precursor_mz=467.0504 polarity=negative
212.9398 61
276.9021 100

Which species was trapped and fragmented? [M+Cl]-. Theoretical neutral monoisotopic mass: 432.0797. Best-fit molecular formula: C19H21BrN4O3. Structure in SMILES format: COc1ccc(N2CC(C(=O)N3CC(Cn4cc(Br)cn4)C3)CC2=O)cc1. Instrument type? Orbitrap ID-X. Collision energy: NCE 15.
